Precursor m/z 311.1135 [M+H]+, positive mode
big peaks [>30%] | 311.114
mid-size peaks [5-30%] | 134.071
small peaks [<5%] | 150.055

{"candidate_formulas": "C14H16F2N4S (-0.5 ppm), C16H14N4O3 (-1.2 ppm), C15H22Cl2F2 (-1.4 ppm); 25 CHNOPSFCl formulas within 5 ppm", "formula": "C16H14N4O3", "fragments": "134.071 C7H8N3+", "smiles": "Cc1cn2nc(C(=O)Nc3ccc4c(c3)OCCO4)ccc2n1", "instrument": "Orbitrap ID-X", "collision_energy": "NCE 20"}
